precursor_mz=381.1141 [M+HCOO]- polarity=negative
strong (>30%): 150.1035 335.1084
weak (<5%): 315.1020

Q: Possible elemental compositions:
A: C12H19F2N4O3P (-1.1 ppm), C16H18ClFN4O (+1.7 ppm), C8H16F4N6O4 (-3.0 ppm), C16H20F4OS (-3.6 ppm); 76 CHNOPSFCl formulas within 10 ppm
Q: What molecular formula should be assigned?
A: C16H18ClFN4O
Q: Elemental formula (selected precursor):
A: C17H19ClFN4O3-
Q: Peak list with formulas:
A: 335.1084 C16H17ClFN4O-; 150.1035 C8H12N3-
Q: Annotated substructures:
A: urea, benzene ring, piperidine, pyrazole, aryl fluoride, aryl chloride
Q: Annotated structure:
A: N(Cc1ccc(Cl)cc1F)C(=O)N1CCC(c2ccn[nH]2)CC1
Q: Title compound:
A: N-[(4-chloro-2-fluorophenyl)methyl]-4-(1H-pyrazol-5-yl)piperidine-1-carboxamide
Q: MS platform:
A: Bruker timsTOF Pro 2
Q: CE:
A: 20 eV
Q: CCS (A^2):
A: 186.3
